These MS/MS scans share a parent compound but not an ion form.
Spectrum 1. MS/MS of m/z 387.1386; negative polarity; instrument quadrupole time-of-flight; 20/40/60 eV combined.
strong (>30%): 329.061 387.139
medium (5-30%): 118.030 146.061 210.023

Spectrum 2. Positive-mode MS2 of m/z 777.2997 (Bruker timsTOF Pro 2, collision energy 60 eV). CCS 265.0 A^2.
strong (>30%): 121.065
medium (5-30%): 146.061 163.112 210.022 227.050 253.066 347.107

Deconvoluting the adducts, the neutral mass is 388.1459 from 387.1386 as [M-H]-; 388.1462 from 777.2997 as [2M+H]+.
formula: C20H24N2O4S
fragments: from the [M-H]- precursor, 329.061 C16H13N2O4S-; 210.023 C9H8NO3S-; 146.061 C9H8NO-; 118.030 C7H4NO-
smiles: CC(C)Oc1ccc(C(C)NS(=O)(=O)c2ccc3c(c2)C(=O)NCC3)cc1
